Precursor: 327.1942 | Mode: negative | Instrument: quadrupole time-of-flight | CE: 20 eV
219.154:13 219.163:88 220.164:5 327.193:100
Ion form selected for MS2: [M-H]-
From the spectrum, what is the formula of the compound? C17H24N6O
Main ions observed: 219.163 C12H19N4-
Assigned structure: CC(C)c1n[nH]c(C2CN(C(=O)Cn3cccn3)CC2C2CC2)n1
